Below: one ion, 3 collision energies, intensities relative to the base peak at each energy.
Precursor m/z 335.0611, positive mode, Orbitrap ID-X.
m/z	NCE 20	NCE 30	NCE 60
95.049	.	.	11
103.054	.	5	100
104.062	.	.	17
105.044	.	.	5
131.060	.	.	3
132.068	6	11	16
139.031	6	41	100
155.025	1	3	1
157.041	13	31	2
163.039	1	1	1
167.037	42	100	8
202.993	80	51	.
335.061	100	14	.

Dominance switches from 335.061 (C16H16ClN2O2S+) to 139.031 (C8H8Cl+) across the collision energy range.
How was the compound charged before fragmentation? [M+H]+. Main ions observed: 202.993 C8H8ClO2S+; 139.031 C8H8Cl+; 132.068 C8H8N2+; 104.062 C8H8+; 103.054 C8H7+. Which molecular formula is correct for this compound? C16H15ClN2O2S. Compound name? 1-(4-chloro-2,5-dimethylbenzenesulfonyl)-2-methyl-1H-1,3-benzodiazole. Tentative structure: Cc1cc(S(=O)(=O)n2c(C)nc3ccccc32)c(C)cc1Cl.
